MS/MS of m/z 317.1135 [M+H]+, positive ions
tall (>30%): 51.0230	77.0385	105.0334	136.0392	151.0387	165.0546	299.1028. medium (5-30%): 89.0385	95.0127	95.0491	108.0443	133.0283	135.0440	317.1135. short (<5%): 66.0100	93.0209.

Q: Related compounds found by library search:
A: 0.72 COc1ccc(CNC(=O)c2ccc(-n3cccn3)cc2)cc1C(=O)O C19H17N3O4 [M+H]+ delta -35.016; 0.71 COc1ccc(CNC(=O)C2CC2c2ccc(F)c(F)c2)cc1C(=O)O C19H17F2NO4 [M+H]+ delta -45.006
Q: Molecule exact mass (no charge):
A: 316.1059
Q: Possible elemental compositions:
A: C16H16N2O5 (+1.0 ppm), C12H20F3O4P (+3.5 ppm), C9H14ClFN10 (-4.2 ppm); 29 CHNOPSFCl formulas within 5 ppm
Q: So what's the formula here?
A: C16H16N2O5
Q: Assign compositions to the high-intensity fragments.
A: 165.0546 C9H9O3+; 151.0387 C8H7O3+; 136.0392 C7H6NO2+; 105.0334 C7H5O+; 77.0385 C6H5+
Q: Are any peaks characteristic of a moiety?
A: 135.0440 = methylenedioxybenzyl or methoxybenzoyl, 105.0334 = benzoyl, 77.0385 = phenyl
Q: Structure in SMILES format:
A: COc1ccc(C(=O)NCc2ccc(OC)c(C(=O)O)c2)cn1
Q: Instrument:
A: Orbitrap ID-X, MSn scans merged into one pseudo-MS2
Q: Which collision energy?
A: stepped or merged NCE 15/20/40/60
